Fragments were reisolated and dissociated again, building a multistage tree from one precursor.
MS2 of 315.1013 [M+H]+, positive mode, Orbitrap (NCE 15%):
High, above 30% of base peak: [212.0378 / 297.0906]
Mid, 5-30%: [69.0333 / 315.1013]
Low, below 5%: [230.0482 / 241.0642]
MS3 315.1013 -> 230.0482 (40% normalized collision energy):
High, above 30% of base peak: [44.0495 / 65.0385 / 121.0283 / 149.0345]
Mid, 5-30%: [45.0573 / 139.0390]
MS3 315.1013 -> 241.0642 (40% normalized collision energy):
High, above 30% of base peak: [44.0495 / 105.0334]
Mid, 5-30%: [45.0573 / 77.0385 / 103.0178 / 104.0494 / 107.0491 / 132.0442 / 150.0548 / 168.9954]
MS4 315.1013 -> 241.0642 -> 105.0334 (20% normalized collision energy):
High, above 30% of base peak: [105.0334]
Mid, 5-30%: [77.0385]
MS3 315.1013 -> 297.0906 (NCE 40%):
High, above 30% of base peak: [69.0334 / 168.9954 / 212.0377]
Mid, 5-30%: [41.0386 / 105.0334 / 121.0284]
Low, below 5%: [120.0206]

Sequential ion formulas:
C13H19N2O5S+ -(C4H7NO)-> C9H12NO4S+
C13H19N2O5S+ -(C3H6O2)-> C10H13N2O3S+ -(C3H8N2O2S)-> C7H5O+
C13H19N2O5S+ -(H2O)-> C13H17N2O4S+
{"formula": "C13H18N2O5S", "smiles": "CC(CNC(=O)c1cccc(S(=O)(=O)N(C)C)c1)C(=O)O"}
